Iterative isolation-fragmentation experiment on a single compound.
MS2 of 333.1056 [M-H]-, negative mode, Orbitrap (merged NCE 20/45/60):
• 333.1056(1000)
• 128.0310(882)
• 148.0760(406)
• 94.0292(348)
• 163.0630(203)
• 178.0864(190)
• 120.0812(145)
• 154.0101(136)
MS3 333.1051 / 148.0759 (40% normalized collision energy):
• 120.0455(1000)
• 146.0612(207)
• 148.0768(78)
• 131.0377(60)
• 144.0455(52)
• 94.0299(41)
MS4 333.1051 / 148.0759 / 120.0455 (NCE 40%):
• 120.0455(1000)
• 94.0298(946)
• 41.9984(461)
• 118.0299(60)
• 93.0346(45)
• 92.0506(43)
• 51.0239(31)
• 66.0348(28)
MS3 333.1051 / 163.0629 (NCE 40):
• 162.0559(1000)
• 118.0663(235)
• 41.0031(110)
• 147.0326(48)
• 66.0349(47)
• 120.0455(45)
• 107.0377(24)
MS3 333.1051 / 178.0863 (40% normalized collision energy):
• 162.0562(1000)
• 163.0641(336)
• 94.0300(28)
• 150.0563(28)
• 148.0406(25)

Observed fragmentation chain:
C17H15F2N2O3-, minus C8H5F2NO2 gives C9H10NO-, minus C2H4 gives C7H6NO-
C17H15F2N2O3-, minus C8H6F2NO gives C9H9NO2-
C17H15F2N2O3-, minus C7H3F2NO gives C10H12NO2-
Q: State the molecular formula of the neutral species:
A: C17H16F2N2O3
Q: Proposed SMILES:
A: O(C)c1cc(=O)n2c(c1C(=O)Nc1cc(F)cc(F)c1)CCCC2
